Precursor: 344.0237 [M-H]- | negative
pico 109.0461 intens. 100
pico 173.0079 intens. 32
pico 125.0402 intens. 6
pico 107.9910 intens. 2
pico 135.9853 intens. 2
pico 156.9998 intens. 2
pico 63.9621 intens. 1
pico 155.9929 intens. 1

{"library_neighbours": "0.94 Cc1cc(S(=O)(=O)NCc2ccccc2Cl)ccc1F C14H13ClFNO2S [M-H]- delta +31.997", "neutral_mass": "345.0305", "candidate_formulas": "C14H13F2NO3S2 (+1.4 ppm), C11H14F3NO4S2 (-1.9 ppm), C16H8FNO7 (+7.2 ppm), C13H13Cl2N3O4 (+7.7 ppm), C17H7ClF3N3 (+8.5 ppm); 108 CHNOPSFCl formulas within 10 ppm", "formula": "C14H13F2NO3S2", "groups": "aniline nitrogen; sulfonamide; benzene ring; aryl fluoride", "smiles": "c1(NS(=O)(=O)c2ccc(F)c(C)c2)ccc(S(C)=O)c(F)c1", "name": "4-fluoro-N-(3-fluoro-4-methanesulfinylphenyl)-3-methylbenzene-1-sulfonamide", "instrument": "Bruker timsTOF Pro 2", "collision_energy": "60 eV", "ccs": "174.9"}
